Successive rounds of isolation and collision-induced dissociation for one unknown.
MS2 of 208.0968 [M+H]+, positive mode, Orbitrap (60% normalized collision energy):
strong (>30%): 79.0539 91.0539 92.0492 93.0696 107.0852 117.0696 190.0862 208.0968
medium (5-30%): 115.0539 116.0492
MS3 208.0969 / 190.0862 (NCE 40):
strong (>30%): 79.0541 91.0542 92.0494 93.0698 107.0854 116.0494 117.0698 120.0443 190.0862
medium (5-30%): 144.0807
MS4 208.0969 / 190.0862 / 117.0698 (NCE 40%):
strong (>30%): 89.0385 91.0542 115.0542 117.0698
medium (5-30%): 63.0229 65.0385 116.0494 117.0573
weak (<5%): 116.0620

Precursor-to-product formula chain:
C11H14NO3+, minus H2O gives C11H12NO2+
{"formula": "C11H13NO3", "smiles": "O=C(O)c1cc2c([nH]c1=O)CCCCC2"}
